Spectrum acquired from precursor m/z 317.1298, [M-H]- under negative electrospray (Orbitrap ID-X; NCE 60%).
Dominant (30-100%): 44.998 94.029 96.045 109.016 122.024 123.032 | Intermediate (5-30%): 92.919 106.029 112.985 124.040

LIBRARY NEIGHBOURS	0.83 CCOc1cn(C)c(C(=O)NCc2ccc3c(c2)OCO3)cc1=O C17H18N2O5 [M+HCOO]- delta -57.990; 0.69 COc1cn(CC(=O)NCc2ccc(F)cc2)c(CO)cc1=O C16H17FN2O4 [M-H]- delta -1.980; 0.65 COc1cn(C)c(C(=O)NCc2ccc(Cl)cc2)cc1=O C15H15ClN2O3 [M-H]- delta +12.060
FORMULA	C17H19FN2O3
FRAGMENTS	124.040 C6H6NO2-; 123.032 C6H5NO2-; 122.024 C6H4NO2-; 96.045 C5H6NO-; 94.029 C5H4NO-
GROUPS	amide; benzene ring; pyridine; aryl fluoride
SMILES	CCOc1cn(C)c(C(=O)NCCc2ccc(F)cc2)cc1=O
